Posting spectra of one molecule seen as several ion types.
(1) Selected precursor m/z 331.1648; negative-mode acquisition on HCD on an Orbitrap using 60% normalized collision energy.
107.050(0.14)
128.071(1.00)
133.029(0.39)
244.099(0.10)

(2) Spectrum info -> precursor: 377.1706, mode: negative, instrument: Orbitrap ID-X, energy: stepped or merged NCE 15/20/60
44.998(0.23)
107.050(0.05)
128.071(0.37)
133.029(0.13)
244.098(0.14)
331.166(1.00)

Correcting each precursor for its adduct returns 332.1721 from 331.1648 as [M-H]-; 332.1724 from 377.1706 as [M+HCOO]-.
FORMULA: C18H24N2O4
FRAGMENTS: from the [M-H]- precursor, 133.029 C8H5O2-; 128.071 C6H10NO2-; 107.050 C7H7O-
SMILES: O=C(Cc1cccc(O)c1)N1CCC(C(=O)N2CCOCC2)CC1
